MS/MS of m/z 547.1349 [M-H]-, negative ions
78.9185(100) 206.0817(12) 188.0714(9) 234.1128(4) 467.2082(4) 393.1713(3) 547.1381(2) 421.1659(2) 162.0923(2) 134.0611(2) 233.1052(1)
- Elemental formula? C28H29BrN4O3
- Parent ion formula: C28H28BrN4O3-
- Which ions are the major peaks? 467.2082 C28H27N4O3-; 393.1713 C25H21N4O-; 234.1128 C13H16NO3-; 188.0714 C11H10NO2-; 78.9185 Br-
- What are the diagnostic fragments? 78.9185 = bromide
- Which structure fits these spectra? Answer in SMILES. CCOC(=O)C(Cc1ccc(Nc2nccc3ccncc23)cc1)NC1=C(Br)C(=O)C12CCCCC2
- Identified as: Zaurategrast ethyl ester
- MS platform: Orbitrap ID-X, MSn scans merged into one pseudo-MS2
- Which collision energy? NCE 20/30/40/60 merged
